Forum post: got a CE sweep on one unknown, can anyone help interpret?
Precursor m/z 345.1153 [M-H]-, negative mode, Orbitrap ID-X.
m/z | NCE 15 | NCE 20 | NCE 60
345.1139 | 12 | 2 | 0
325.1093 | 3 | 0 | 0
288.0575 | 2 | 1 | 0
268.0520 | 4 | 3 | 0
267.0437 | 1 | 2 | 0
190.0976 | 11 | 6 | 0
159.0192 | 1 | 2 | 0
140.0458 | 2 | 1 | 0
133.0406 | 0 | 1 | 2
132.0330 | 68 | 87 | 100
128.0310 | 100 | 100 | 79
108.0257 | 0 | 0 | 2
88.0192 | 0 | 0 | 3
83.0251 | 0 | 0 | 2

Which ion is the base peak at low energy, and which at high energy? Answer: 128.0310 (C6H4F2N-) and 132.0330 (C7H4N2O-), respectively.
Fragments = 190.0976 C10H12N3O-, 132.0330 C7H4N2O-, 128.0310 C6H4F2N-
Formula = C17H16F2N4O2
Smiles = CN(C)Cc1noc2ccc(NC(=O)Nc3c(F)cccc3F)cc12
